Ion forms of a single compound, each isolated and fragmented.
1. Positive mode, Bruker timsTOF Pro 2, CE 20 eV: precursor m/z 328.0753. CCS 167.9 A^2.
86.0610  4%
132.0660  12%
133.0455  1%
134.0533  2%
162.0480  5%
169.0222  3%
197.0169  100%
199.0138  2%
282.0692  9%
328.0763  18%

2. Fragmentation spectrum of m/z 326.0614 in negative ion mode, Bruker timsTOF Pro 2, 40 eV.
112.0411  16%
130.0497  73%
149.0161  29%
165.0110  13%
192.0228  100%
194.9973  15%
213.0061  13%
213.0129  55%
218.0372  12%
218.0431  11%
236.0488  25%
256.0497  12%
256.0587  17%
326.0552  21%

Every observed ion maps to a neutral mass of 327.0680 from 328.0753 as [M+H]+, 327.0687 from 326.0614 as [M-H]-.
- Chemical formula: C15H15ClFNO4
- Assigned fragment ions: from the [M+H]+ precursor, 282.0692 C14H14ClFNO2+; 197.0169 C10H7ClFO+; 169.0222 C9H7ClF+; 132.0660 C5H10NO3+; 86.0610 C4H8NO+
- Structure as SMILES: O=C(O)C1CN(C(=O)C2CC2c2c(F)cccc2Cl)CCO1
